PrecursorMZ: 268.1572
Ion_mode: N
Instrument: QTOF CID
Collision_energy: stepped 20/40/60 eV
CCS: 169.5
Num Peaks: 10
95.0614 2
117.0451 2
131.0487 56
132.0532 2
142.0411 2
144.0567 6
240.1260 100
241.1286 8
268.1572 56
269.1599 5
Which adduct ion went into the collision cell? [M-H]-. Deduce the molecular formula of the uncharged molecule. C15H19N5. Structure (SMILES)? CCn1c(NCc2cc(C)nn2C)nc2ccccc21. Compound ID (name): N-[(1,3-dimethyl-1H-pyrazol-5-yl)methyl]-1-ethyl-1H-1,3-benzodiazol-2-amine.
